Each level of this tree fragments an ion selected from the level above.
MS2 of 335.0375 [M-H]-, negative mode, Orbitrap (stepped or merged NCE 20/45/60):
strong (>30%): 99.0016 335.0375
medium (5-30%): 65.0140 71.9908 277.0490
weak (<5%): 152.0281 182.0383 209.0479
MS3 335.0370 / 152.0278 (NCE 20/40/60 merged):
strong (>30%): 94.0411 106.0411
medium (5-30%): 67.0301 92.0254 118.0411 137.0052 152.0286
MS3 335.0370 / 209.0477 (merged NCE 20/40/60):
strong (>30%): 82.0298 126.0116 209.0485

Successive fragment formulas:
C14H12ClN4O2S-, minus C6H5N3O2S gives C8H7ClN-
1. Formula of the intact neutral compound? C14H13ClN4O2S
2. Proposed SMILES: O=C(CN1CCN(c2cccc(Cl)c2)C1=O)Nc1nccs1
